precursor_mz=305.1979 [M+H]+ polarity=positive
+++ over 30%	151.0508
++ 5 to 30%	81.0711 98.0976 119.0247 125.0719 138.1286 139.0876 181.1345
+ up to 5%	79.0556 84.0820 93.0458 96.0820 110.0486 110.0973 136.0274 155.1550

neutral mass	304.1899
formula	C16H24N4O2
smiles	COc1cc(NC(=O)NCC2CCCCN2C2CC2)ccn1
name	1-[(1-cyclopropylpiperidin-2-yl)methyl]-3-(2-methoxypyridin-4-yl)urea
instrument	Bruker timsTOF Pro 2
collision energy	40 eV
ccs	178.0
